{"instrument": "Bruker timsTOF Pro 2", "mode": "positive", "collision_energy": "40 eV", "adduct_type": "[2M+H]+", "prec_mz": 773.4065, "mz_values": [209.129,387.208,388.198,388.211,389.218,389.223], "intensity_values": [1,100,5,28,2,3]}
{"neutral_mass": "386.1994", "formula": "C25H26N2O2", "smiles": "Cc1noc(C)c1CCC(=O)NCC1CC2c3ccccc3C1c1ccccc12"}
